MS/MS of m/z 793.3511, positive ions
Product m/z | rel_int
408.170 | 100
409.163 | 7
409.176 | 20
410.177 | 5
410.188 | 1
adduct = [2M+Na]+
formula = C21H24FN3O3
instrument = Bruker timsTOF Pro 2
collision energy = 20 eV
ccs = 277.3
